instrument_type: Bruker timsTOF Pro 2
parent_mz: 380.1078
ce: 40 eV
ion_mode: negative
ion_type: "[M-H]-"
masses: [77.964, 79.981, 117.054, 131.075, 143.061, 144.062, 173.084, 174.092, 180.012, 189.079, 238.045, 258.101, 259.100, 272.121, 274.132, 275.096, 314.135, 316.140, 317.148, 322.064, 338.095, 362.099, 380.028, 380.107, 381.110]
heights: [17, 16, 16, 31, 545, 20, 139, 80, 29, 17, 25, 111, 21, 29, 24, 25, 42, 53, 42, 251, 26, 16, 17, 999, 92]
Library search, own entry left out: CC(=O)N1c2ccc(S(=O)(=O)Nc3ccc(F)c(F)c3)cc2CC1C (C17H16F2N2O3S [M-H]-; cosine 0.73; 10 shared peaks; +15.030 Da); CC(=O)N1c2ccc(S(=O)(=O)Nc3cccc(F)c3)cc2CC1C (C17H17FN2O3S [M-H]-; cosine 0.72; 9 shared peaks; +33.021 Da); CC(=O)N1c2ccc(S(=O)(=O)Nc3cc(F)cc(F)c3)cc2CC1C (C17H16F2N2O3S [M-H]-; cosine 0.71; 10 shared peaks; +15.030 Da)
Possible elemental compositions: C20H19N3O3S (+1.0 ppm), C12H15F4N7O3 (-5.7 ppm), C11H18F2N7O4P (+6.5 ppm), C17H29Cl2NS2 (+8.5 ppm); 129 CHNOPSFCl formulas within 10 ppm
Anyone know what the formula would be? C20H19N3O3S
Peak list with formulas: 322.064 C17H12N3O2S-; 174.092 C11H12NO-; 173.084 C11H11NO-; 143.061 C9H7N2-; 131.075 C9H9N-
Unsaturation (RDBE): 13
Present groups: amide; aniline nitrogen; sulfonamide; benzene ring; pyridine
Which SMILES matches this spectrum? CC(=O)N1c2ccc(S(=O)(=O)Nc3cccc4cccnc34)cc2CC1C
